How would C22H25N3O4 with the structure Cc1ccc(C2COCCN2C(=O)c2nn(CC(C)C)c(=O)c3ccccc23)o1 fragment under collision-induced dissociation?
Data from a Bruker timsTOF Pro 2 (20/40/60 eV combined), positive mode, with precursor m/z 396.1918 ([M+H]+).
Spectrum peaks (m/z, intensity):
Mass	norm. int. (%)	annotation
272.1403	100	C15H18N3O2+
172.0521	59	C9H6N3O+
130.0298	28	C8H4NO+
228.1132	24	C13H14N3O+
145.0410	13	C8H5N2O+
229.0984	9	C13H13N2O2+
216.0769	7	C11H10N3O2+
173.0352	5	C9H5N2O2+
131.0373	4	C8H5NO+
144.0451	3	C9H6NO+
102.0341	2	C7H4N+
90.0338	2	C6H4N+
147.0545	2
